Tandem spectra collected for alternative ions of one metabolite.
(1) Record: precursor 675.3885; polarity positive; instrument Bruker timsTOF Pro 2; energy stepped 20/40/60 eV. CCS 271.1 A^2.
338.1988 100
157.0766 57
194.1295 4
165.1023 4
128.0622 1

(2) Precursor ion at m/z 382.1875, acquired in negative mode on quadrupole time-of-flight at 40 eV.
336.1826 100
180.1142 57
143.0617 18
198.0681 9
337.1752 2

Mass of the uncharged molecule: 337.1906 from 675.3885 as [2M+H]+; 337.1893 from 382.1875 as [M+HCOO]-.
1. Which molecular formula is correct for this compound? C19H23N5O
2. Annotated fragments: from the [2M+H]+ precursor, 338.1988 C19H24N5O+, 194.1295 C10H16N3O+, 165.1023 C9H13N2O+, 157.0766 C10H9N2+
3. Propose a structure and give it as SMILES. C(C)n1cc(C(=O)NCc2ccc(-c3ccn[nH]3)cc2)c(C(C)C)n1
